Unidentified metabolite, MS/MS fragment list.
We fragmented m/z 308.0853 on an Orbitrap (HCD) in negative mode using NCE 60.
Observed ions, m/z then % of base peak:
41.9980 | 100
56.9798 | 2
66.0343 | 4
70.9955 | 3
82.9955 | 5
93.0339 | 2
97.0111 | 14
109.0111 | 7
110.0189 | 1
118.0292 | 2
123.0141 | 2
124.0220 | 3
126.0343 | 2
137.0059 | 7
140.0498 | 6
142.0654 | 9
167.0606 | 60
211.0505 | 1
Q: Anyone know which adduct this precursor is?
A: [M-H]-
Q: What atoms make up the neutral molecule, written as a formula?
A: C17H15N3OS
Q: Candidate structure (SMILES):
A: Cc1ccsc1C=NNC(=O)c1ccc(-n2cccc2)cc1
Q: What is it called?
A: N'-[(3-methyl-2-thienyl)methylene]-4-(1H-pyrrol-1-yl)benzohydrazide
